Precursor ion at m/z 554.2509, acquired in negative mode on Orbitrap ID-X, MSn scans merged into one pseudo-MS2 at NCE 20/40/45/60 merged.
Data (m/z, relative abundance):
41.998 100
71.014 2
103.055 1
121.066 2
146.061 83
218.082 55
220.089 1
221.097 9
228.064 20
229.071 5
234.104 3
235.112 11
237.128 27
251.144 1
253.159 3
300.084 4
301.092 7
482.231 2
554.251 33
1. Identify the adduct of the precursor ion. [M-H]-
2. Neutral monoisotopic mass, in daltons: 555.2596
3. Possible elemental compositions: C32H36F3NO4 (-2.6 ppm), C20H42ClF3N5O5P (+3.2 ppm), C26H42Cl2F3N3O2 (-4.4 ppm); 162 CHNOPSFCl formulas within 5 ppm
4. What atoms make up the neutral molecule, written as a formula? C32H36F3NO4
5. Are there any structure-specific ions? 41.998 = cyanate
6. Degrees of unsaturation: 14
7. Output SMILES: Cc1cc(OC(CCC(F)(F)F)c2ccc(C(=O)NCCC(=O)O)cc2)cc(C)c1-c1ccc(C(C)(C)C)cc1
8. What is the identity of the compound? Adomeglivant
